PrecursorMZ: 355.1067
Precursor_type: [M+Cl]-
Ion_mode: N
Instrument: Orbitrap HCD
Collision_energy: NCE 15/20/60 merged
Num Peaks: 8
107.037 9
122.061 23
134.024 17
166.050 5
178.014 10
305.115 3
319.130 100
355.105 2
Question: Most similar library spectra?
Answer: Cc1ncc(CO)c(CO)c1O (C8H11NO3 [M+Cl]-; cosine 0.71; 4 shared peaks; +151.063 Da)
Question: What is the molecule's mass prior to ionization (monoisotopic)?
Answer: 320.1372
Question: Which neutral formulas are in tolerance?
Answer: C16H20N2O5 (+0.2 ppm), C13H21FN2O6 (-3.3 ppm), C10H21N6O4P (+3.5 ppm), C17H16N6O (-3.9 ppm); 25 CHNOPSFCl formulas within 5 ppm
Question: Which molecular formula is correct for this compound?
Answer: C16H20N2O5
Question: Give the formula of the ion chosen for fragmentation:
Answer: C16H20ClN2O5-
Question: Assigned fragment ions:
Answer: 319.130 C16H19N2O5-; 178.014 C8H4NO4-; 166.050 C8H8NO3-; 134.024 C7H4NO2-; 122.061 C7H8NO-
Question: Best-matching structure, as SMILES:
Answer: COc1cc(NC(=O)CN2CCCCCC2=O)ccc1C(=O)O
